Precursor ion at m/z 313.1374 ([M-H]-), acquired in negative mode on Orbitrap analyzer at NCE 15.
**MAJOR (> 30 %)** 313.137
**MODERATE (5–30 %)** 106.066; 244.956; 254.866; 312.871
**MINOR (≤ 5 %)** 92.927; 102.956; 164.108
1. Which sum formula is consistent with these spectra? C18H22N2OS
2. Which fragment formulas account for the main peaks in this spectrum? 164.108 C10H14NO-, 106.066 C7H8N-
3. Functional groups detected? aniline nitrogen; benzene ring
4. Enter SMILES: CCCCOc1ccc(NC(=S)Nc2ccc(C)cc2)cc1
